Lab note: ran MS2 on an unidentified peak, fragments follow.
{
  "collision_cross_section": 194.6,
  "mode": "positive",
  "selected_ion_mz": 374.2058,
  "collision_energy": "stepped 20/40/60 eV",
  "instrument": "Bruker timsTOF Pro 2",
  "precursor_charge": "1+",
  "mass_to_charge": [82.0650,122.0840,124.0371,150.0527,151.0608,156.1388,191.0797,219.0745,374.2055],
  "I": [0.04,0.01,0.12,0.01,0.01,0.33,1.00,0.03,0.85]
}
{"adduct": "[M+H]+", "formula": "C18H26F3N3O2", "smiles": "Cc1nn(CC(F)(F)F)c(C)c1CC(=O)N1CCC(C2CCOC2)CC1", "name": "2-[3,5-dimethyl-1-(2,2,2-trifluoroethyl)-1H-pyrazol-4-yl]-1-[4-(oxolan-3-yl)piperidin-1-yl]ethan-1-one"}
